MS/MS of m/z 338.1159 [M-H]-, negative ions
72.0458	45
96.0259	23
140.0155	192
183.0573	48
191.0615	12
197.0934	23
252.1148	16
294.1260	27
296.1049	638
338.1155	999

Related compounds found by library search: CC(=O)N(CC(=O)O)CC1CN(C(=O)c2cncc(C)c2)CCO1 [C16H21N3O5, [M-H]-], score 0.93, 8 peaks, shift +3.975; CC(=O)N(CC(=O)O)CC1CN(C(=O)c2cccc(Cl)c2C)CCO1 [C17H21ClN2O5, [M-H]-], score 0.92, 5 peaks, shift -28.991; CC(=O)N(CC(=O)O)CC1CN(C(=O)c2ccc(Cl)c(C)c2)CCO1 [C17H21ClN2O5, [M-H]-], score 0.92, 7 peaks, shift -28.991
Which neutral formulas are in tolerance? C15H18FN3O5 (+0.4 ppm), C16H22NO5P (-1.1 ppm), C10H18F5N3O4 (+4.2 ppm), C16H19F2N3OS (+4.4 ppm); 60 CHNOPSFCl formulas within 10 ppm
Empirical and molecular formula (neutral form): C15H18FN3O5
Which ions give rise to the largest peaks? 296.1049 C13H15FN3O4-, 183.0573 C8H8FN2O2-, 72.0458 C3H6NO-
Deduced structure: CC(=O)N(CC(=O)O)CC1CN(C(=O)c2cncc(F)c2)CCO1
Instrument: Bruker timsTOF Pro 2
CE: 20 eV
CCS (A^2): 172.8
